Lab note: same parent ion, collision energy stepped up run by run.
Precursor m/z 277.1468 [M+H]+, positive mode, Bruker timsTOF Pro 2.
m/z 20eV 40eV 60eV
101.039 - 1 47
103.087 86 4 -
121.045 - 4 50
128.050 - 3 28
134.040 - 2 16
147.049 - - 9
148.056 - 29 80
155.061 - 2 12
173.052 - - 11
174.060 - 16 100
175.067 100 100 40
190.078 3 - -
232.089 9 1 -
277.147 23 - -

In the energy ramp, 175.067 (C10H8FN2+) starts as the base peak and 174.060 (C10H7FN2+) ends as it.
1. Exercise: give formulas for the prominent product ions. 175.067 C10H8FN2+, 174.060 C10H7FN2+, 173.052 C10H6FN2+, 155.061 C10H7N2+, 148.056 C9H7FN+, 134.040 C8H5FN+, 103.087 C4H11N2O+
2. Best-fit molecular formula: C14H17FN4O
3. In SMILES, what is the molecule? CN(C)CC(=O)NC(c1ccc(F)cc1)c1ncc[nH]1
